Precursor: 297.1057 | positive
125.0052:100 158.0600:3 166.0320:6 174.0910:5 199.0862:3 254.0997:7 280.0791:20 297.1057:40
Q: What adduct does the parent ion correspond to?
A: [M+H-H2O]+
Q: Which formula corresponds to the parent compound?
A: C17H18N2O2S
Q: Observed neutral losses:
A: H3N (ammonia) to 280.0791
Q: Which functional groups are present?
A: amide, alcohol, benzene ring, indole, thiophene
Q: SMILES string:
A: Cc1csc(C(=O)NCC(O)c2cn(C)c3ccccc23)c1
Q: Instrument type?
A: Orbitrap ID-X
Q: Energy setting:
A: NCE 20
